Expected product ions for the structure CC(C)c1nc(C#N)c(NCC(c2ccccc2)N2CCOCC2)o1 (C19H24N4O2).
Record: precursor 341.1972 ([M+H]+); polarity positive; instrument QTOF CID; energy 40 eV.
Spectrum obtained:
'88.076' '714' C4H10NO+
'91.055' '224' C7H7+
'93.009' '413' C4HN2O+
'103.055' '673' C8H7+
'107.061' '145' C6H7N2+
'115.055' '311' C9H7+
'118.066' '179' C8H8N+
'128.050' '82' C9H6N+
'130.066' '861' C9H8N+
'135.056' '1000' C7H7N2O+
'140.051' '110'
'142.066' '366' C10H8N+
'146.061' '75' C9H8NO+
'157.077' '559' C10H9N2+
'158.061' '226' C10H8NO+
'185.072' '300'
'212.083' '147' C12H10N3O+
'238.098' '329' C14H12N3O+
'239.106' '220'
'254.129' '207' C15H16N3O+
Ion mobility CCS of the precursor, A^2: 185.1
